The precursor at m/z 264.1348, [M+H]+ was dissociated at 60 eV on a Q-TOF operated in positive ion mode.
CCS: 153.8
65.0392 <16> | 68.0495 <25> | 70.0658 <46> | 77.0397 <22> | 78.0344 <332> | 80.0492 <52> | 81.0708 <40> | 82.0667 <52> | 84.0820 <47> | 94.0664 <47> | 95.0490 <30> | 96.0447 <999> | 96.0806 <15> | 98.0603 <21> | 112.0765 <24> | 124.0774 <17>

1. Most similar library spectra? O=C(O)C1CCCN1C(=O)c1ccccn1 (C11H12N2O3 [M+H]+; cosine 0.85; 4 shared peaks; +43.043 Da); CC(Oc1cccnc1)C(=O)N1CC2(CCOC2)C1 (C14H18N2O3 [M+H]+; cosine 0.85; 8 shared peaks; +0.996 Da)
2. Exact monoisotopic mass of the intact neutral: 263.1270
3. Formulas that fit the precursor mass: C13H17N3O3 (+2.0 ppm), C8H18ClN7O (+5.3 ppm), C8H17F4N3O2 (+7.0 ppm), C13H20ClF2N (+8.7 ppm); 11 CHNOPSFCl formulas within 10 ppm
4. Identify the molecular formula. C13H17N3O3
5. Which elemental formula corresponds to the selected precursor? C13H18N3O3+
6. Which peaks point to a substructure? 84.0820 = tetrahydropyridinium (piperidine type)
7. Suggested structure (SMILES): CC1NC(=O)CCC1NC(=O)COc1cccnc1
